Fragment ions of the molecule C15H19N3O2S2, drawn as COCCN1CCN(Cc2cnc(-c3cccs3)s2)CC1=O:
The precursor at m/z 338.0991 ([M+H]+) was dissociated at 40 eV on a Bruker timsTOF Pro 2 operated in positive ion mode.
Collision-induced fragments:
mass/charge	height	label
110.006	2	C5H4NS+
111.092	3	C6H11N2+
136.022	2	C7H6NS+
143.118	8	C7H15N2O+
167.994	18	C7H6NS2+
179.994	100	C8H6NS2+
